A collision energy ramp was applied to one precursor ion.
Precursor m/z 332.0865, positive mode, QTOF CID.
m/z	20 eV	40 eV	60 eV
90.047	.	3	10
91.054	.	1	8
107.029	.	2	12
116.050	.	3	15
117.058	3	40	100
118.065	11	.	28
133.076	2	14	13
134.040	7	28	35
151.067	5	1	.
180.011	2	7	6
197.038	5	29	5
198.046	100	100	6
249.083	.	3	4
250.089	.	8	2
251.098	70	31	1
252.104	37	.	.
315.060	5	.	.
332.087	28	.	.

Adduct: [M+H]+
Formula: C16H14FN3O2S
Smiles: N#Cc1cc(F)ccc1CN1CCc2ccc(S(N)(=O)=O)cc21
